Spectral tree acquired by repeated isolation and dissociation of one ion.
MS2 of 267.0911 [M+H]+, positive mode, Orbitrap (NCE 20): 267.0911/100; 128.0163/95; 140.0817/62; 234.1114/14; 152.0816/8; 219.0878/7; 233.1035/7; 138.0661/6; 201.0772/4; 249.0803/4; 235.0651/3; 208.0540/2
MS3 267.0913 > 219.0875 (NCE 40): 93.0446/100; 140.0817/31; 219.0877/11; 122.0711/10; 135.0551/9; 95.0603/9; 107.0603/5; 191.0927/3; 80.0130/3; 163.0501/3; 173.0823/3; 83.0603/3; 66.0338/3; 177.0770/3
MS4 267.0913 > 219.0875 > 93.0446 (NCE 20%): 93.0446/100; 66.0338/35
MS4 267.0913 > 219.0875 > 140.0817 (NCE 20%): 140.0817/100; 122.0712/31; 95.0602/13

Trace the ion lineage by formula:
C11H15N4O2S+ -(CH4S)-> C10H11N4O2+ -(C5H6N2O2)-> C5H5N2+
C11H15N4O2S+ -(CH4S)-> C10H11N4O2+ -(C4HNO)-> C6H10N3O+
Question: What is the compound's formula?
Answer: C11H14N4O2S
Question: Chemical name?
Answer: (2-{[(3-methoxy-1,2-thiazol-5-yl)methyl](methyl)amino}pyrimidin-4-yl)methanol
Question: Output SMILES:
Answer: O(C)c1cc(CN(C)c2nccc(CO)n2)sn1
